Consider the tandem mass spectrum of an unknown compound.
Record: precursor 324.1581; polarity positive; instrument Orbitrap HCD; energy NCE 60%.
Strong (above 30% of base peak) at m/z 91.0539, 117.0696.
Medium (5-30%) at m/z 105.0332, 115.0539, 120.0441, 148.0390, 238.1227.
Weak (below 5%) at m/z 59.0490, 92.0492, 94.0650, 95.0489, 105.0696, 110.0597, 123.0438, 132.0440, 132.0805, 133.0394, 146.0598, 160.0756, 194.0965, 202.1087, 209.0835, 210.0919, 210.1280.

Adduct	[M+H]+
Neutral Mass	323.1521
Precursor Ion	C20H22NO3+
Fragments	120.0441 C7H6NO+, 117.0696 C9H9+, 91.0539 C7H7+
Diagnostic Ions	91.0539 = benzyl/tropylium
Formula	C20H21NO3
Rdbe	11
Groups	amide; benzene ring
Name	N-[3-(1,3-dioxan-2-yl)phenyl]-1-phenylcyclopropanecarboxamide
Smiles	O=C(Nc1cccc(C2OCCCO2)c1)C1(c2ccccc2)CC1
